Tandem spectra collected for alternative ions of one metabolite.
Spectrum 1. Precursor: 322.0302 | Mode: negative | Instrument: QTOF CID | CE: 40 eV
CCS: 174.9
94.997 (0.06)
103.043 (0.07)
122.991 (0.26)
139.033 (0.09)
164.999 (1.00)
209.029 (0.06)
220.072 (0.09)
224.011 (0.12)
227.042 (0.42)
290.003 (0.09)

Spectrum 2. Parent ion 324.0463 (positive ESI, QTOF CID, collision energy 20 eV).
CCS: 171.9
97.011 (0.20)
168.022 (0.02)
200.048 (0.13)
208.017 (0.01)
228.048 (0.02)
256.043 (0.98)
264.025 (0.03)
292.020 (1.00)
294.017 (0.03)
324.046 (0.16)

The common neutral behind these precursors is 323.0375 from 322.0302 as [M-H]-, 323.0390 from 324.0463 as [M+H]+.
1. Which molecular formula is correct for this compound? C15H14ClNO3S
2. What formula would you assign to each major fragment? from the [M-H]- precursor, 290.003 C14H9ClNO2S-, 227.042 C13H9NOS-, 224.011 C10H7ClNO3-, 164.999 C8H4ClNO-, 122.991 C6H3OS-
3. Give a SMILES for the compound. c1(CC(=O)Nc2c(Cl)ccc(C(=O)OC)c2C)ccsc1
